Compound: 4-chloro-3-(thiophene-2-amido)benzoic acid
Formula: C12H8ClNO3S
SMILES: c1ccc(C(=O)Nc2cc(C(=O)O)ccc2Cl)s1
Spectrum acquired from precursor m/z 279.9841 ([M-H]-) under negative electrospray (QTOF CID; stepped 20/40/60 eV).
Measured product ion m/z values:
TALL, above 30% of base peak at m/z 200.0181 [C11H6NOS-].
MEDIUM, 5-30% at m/z 82.9965 [C4H3S-] 89.0275 [C6H3N-] 151.9910 [C7H3ClNO-] 195.9799 [C8H3ClNO3-] 235.9940 [C11H7ClNOS-] 244.0082 [C12H6NO3S-] 279.9841 [C12H7ClNO3S-].
